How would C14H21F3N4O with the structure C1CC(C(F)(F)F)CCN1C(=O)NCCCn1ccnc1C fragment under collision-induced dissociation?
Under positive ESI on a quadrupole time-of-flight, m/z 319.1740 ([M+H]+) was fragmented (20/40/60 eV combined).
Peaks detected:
> 97.0454 12
> 117.0520 11 "C6H7F2+"
> 118.0475 11 "C5H6F2N+"
> 137.0583 3 "C6H8F3+"
> 138.0539 6 "C5H7F3N+"
> 154.0849 2 "C6H11F3N+"
> 166.0988 7 "C8H12N3O+"
> 180.0645 73 "C7H9F3NO+"
> 237.1217 100 "C10H16F3N2O+"
> 319.1742 41 "C14H22F3N4O+"
